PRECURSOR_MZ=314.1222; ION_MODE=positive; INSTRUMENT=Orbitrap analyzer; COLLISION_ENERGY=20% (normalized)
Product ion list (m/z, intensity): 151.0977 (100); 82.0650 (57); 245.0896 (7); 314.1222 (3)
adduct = [M+H]+
formula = C13H14F3N5O
smiles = c1cc(OC2CN(CCn3nccn3)C2)cc(C(F)(F)F)n1
